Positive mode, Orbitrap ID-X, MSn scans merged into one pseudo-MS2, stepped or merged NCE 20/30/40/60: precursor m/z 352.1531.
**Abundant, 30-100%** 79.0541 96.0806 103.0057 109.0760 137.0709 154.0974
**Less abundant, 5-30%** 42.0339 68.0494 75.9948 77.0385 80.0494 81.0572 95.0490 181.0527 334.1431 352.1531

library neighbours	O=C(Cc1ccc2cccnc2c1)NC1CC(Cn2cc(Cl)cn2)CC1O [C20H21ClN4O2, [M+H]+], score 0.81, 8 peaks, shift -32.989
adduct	[M+H]+
formula	C16H22ClN5O2
smiles	Cc1cc(CC(=O)NC2CC(Cn3cc(Cl)cn3)CC2O)n(C)n1
